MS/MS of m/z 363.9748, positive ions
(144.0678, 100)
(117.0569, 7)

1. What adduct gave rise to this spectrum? [M+H]+
2. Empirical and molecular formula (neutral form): C14H10BrN3O2S
3. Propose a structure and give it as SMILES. O=S(=O)(Nc1cccc2cccnc12)c1cncc(Br)c1
4. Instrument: Orbitrap ID-X
5. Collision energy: 60% (normalized)
